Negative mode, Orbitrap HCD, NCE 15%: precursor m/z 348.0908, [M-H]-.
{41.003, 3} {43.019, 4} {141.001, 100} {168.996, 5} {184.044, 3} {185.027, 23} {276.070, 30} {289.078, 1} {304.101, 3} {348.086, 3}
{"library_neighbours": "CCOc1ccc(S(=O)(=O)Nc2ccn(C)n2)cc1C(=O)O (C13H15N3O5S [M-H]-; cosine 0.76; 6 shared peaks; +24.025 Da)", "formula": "C17H19NO5S", "smiles": "CCOc1ccc(S(=O)(=O)N(C)Cc2ccccc2)cc1C(=O)O"}
